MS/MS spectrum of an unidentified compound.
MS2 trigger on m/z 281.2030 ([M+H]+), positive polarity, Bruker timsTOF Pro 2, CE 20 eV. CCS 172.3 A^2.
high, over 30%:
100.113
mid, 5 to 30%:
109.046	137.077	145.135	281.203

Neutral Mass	280.1951
Precursor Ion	C16H26FN2O+
Fragments	137.077 C9H10F+; 109.046 C7H6F+; 100.113 C6H14N+
Diagnostic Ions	109.046 = fluorobenzyl
Formula	C16H25FN2O
Rdbe	5
Groups	amide, secondary amine, benzene ring, aryl fluoride
Smiles	CCC(NC(=O)C(CC(C)C)NC)c1ccc(F)cc1
